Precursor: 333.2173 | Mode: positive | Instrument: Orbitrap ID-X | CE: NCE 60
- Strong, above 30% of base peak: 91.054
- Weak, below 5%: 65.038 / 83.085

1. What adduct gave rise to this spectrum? [M+H]+
2. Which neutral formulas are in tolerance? C19H28N2O3 (+0.1 ppm), C16H29FN2O4 (-3.3 ppm), C17H33O4P (-4.9 ppm); 10 CHNOPSFCl formulas within 5 ppm
3. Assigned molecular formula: C19H28N2O3
4. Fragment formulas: 91.054 C7H7+
5. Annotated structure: CC(C)C(NC(=O)OCc1ccccc1)C(=O)NC1CCCCC1
